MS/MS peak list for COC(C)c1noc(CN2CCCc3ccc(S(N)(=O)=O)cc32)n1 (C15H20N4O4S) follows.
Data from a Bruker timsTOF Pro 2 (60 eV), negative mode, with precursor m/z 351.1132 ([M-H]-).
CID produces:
m/e,Abundance,assignment
78.974,29,HNO2S-
79.982,100,H2NO2S-
130.052,12,
131.064,11,
143.061,11,
195.023,22,C8H7N2O2S-
209.038,52,C9H9N2O2S-
223.057,10,C10H11N2O2S-
